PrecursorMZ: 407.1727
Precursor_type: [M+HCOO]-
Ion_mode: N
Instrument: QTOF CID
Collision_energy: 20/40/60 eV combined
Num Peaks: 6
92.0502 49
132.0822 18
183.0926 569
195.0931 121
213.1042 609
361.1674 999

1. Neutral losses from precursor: CH2O2 (formic acid from the adduct) to 361.1674
2. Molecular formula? C21H22N4O2
3. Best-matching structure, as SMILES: Cc1cncc(CNC(=O)C2CCOC2c2cnn(-c3ccccc3)c2)c1
